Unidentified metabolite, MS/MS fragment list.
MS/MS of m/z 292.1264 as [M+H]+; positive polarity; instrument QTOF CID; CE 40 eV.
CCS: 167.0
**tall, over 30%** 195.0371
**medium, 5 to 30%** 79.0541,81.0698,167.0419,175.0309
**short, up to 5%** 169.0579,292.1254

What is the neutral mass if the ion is [M+H]+? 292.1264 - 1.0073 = 291.1191 Da.
Mass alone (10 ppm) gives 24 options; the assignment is C15H15F2N3O, error +2.8 ppm, RDBE 9.
MS2 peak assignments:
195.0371 C9H5F2N2O+, loss of C6H11N
175.0309 C9H4FN2O+, loss of C6H12FN
167.0419 C8H5F2N2+, loss of C7H11NO
81.0698 C6H9+, loss of C9H7F2N3O
79.0541 C6H7+, loss of C9H9F2N3O
Substructures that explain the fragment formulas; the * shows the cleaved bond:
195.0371 *C(=O)c1ccc2[nH]c(C(F)F)nc2c1
167.0419 *c1ccc2[nH]c(C(F)F)nc2c1
81.0698 *CC1CCC1C*
79.0541 *CC1CCC1C*
ID: O=C(c1ccc2[nH]c(C(F)F)nc2c1)N1CC2CCC2C1  FORMULA: C15H15F2N3O
